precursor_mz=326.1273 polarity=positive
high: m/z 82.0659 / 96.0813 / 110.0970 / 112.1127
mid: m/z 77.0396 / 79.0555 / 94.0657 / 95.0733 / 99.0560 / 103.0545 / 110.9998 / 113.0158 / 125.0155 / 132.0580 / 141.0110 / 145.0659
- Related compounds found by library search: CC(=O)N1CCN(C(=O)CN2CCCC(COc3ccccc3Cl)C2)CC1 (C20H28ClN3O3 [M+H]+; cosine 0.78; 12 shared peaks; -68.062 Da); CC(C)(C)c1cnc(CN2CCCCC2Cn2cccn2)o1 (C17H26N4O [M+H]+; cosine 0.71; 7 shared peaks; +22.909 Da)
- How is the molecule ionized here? [M+H]+
- Calc. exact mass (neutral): 325.1193
- Molecular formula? C15H20ClN3O3
- Fragment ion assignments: 110.0970 C7H12N+; 96.0813 C6H10N+; 82.0659 C5H8N+
- m/z 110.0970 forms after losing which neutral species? C8H9ClN2O3
- SMILES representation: NC(=O)NC(=O)CN1CCCC(COc2ccccc2Cl)C1
- Instrument: Bruker timsTOF Pro 2
- CE: 60 eV
- CCS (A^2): 177.7
